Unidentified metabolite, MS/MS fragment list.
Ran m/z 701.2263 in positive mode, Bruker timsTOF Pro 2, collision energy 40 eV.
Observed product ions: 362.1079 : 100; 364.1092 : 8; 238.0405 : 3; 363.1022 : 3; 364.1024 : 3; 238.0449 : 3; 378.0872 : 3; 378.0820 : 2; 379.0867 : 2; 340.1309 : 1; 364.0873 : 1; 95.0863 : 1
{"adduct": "[2M+Na]+", "formula": "C14H21N5OS2", "smiles": "CCc1nnc(C(C)Sc2nnc(NC3CCCCC3)s2)o1"}
